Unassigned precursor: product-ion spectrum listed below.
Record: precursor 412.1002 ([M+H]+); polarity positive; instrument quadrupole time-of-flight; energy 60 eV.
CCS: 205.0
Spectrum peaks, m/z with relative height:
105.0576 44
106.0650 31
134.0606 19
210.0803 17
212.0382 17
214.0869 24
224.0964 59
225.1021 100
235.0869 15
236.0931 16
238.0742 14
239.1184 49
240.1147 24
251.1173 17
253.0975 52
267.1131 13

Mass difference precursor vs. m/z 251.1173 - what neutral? CH7NO4S2
Neutral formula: C17H21N3O5S2
Resolved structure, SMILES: Cc1ccc(C(=O)Nc2cc(S(N)(=O)=O)cc(C)c2C)cc1NS(C)(=O)=O
